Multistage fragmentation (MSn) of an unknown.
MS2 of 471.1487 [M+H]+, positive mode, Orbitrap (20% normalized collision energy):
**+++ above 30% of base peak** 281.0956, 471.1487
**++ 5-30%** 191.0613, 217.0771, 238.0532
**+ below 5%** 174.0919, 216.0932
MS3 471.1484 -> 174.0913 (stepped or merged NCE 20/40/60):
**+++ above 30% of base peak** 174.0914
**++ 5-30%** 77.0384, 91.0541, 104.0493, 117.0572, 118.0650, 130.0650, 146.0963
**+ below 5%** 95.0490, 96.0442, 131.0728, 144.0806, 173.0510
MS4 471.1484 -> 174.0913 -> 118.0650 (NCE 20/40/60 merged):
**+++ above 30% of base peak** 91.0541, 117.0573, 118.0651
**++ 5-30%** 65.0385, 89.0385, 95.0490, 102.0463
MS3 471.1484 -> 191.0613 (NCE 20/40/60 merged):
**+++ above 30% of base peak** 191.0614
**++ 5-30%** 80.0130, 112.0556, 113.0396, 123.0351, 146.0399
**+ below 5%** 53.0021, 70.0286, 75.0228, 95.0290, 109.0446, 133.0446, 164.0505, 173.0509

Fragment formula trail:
C23H24FN4O4S+ -(C13H16N2O3S)-> C10H8FN2O+
Predicted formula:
C23H23FN4O4S
Suggested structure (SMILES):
O=c1ccc(-c2ccc(F)cc2)nn1CCNC(=O)c1ccc(S(=O)(=O)N2CCCC2)cc1
